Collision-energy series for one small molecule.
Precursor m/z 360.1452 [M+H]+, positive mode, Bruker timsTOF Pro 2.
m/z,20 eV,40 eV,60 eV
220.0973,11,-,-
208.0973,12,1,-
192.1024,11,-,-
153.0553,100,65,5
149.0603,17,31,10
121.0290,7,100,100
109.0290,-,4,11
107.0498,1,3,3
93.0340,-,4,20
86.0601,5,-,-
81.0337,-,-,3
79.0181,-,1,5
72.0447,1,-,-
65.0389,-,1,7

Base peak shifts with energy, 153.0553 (C8H9O3+) first, then 121.0290 (C7H5O2+) at the top of the ramp.
Deduce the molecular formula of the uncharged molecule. C19H21NO6. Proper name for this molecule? methyl 2-methyl-5-{[N-methyl-1-(3-methyl-2,3-dihydro-1,4-benzodioxin-2-yl)formamido]methyl}furan-3-carboxylate. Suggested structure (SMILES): COC(=O)c1cc(CN(C)C(=O)C2Oc3ccccc3OC2C)oc1C.
